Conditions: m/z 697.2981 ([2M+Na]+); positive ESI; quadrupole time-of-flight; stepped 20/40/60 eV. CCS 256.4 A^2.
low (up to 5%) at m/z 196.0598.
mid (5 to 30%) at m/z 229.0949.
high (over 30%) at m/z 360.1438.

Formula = C18H19N5O2
Groups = amide; benzene ring
Smiles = O=C(NCc1cn(Cc2noc3c2CCCC3)nn1)c1ccccc1
